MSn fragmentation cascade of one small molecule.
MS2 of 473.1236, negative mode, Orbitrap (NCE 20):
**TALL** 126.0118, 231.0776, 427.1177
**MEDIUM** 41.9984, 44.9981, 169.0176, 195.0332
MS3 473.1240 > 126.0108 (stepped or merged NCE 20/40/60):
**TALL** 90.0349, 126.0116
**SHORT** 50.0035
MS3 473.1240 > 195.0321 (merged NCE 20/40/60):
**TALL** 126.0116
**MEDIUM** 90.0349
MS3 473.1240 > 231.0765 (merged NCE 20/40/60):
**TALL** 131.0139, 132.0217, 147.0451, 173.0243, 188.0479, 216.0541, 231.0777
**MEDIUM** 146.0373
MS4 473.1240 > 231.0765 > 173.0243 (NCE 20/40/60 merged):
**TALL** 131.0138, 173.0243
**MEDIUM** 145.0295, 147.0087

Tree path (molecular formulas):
C22H22ClN4O6- -(C16H17N3O6)-> C6H5ClN-
C22H22ClN4O6- -(C10H11ClN2O3)-> C12H11N2O3- -(C2H6N2)-> C10H5O3-
1. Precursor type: [M+HCOO]-
2. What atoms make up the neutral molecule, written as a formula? C21H21ClN4O4
3. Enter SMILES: C(=O)(NCCn1nc(-c2ccc(OC)c(OC)c2)ccc1=O)Nc1ccccc1Cl
